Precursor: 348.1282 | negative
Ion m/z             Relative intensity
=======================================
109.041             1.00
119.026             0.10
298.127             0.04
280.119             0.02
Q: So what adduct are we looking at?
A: [M-H]-
Q: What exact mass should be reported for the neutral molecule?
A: 349.1350
Q: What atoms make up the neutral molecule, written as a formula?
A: C16H17F2N5O2
Q: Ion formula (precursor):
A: C16H16F2N5O2-
Q: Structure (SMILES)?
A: O=C(Nc1ncccc1OC(F)F)C1CCN(c2cnccn2)CC1
Q: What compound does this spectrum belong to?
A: N-[3-(difluoromethoxy)pyridin-2-yl]-1-(pyrazin-2-yl)piperidine-4-carboxamide
Q: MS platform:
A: Bruker timsTOF Pro 2
Q: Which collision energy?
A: 40 eV
Q: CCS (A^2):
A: 179.2
